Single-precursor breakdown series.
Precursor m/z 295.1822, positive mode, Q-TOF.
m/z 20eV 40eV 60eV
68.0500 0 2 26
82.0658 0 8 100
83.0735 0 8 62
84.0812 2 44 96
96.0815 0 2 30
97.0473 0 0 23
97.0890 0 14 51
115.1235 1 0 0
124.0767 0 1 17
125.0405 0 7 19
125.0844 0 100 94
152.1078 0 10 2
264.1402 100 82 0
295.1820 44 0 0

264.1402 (C15H19FNO2+) is most intense at low collision energy but is overtaken by 82.0658 (C5H8N+) at high collision energy.
Name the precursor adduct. [M+H]+. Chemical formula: C16H23FN2O2. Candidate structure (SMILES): C(CCOc1ccccc1F)C(=O)N1CCCC1CNC.
